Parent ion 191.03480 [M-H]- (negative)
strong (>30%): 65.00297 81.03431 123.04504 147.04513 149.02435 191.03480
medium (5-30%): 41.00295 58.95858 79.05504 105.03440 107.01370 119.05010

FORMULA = C10H8O4
FRAGMENTS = 149.02435 C8H5O3-, 147.04513 C9H7O2-, 119.05010 C8H7O-
CLASS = Phenylpropanoids and polyketides / Isocoumarins and derivatives
NP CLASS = Shikimates and Phenylpropanoids; Coumarins
SMILES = Cc1cc2cc(O)cc(O)c2c(=O)o1
NAME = 3,4-Dehydro-6-hydroxymellein
MAIN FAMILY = Ceratocystidaceae
INSTRUMENT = Orbitrap ID-X
COLLISION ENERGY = NCE 45%
